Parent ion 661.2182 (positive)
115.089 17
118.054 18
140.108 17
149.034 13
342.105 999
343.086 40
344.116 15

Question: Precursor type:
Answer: [2M+Na]+
Question: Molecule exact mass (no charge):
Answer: 319.1144
Question: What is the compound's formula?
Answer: C13H16F3N3O3
Question: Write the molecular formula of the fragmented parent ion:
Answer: C26H32F6N6NaO6+
Question: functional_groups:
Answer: amide; trifluoromethyl
Question: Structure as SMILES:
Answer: O=C(CNC(=O)c1ncoc1C(F)(F)F)NC1CCCCC1
Question: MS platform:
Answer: Bruker timsTOF Pro 2
Question: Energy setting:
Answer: 60 eV
Question: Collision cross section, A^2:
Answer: 245.3
